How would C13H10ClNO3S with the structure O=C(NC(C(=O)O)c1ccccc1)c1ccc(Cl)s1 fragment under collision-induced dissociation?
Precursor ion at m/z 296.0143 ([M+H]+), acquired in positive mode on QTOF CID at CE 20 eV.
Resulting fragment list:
above 30% of base peak	106.065 [C7H8N+], 144.952 [C5H2ClOS+]
5-30%	135.046, 250.008
below 5%	79.053, 101.062
CCS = 162.2
